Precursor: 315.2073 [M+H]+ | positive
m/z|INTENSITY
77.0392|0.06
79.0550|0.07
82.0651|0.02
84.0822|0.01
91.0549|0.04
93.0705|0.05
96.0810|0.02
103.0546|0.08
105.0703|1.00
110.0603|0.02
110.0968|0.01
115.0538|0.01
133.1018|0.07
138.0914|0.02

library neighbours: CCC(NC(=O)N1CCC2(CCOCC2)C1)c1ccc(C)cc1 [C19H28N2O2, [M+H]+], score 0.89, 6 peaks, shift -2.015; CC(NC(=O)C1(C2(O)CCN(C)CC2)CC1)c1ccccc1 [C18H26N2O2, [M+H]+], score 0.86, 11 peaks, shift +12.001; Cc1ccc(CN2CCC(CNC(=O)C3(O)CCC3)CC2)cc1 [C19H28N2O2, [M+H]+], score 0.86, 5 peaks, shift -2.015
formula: C19H26N2O2
fragments: 133.1018 C10H13+, 105.0703 C8H9+, 103.0546 C8H7+, 79.0550 C6H7+, 77.0392 C6H5+
smiles: CC(C)(C(=O)NC1CCC(=O)NC12CCC2)c1ccccc1C
instrument: Bruker timsTOF Pro 2
collision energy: 60 eV
ccs: 176.2
